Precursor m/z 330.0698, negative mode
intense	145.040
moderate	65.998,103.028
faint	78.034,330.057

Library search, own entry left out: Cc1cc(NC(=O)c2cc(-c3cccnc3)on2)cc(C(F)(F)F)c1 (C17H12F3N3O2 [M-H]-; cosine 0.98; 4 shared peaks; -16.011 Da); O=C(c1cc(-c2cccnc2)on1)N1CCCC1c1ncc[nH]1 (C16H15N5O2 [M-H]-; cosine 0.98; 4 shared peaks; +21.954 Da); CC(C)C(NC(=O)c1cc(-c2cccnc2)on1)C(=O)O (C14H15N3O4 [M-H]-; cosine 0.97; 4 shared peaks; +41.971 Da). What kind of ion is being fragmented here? [M-H]-. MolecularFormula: C16H11F2N3O3. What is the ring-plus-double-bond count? 12. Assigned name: N-(3,5-difluoro-4-methoxyphenyl)-5-(pyridin-4-yl)-1,2-oxazole-3-carboxamide. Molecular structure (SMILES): COc1c(F)cc(NC(=O)c2cc(-c3ccncc3)on2)cc1F. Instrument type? Bruker timsTOF Pro 2. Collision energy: stepped 20/40/60 eV. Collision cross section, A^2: 195.2.
